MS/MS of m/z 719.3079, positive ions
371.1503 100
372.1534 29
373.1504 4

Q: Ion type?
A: [2M+Na]+
Q: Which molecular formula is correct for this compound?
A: C20H20N4O2
Q: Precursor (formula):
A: C40H40N8NaO4+
Q: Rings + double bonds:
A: 13
Q: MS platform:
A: Bruker timsTOF Pro 2
Q: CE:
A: 40 eV
Q: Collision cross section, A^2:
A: 261.5
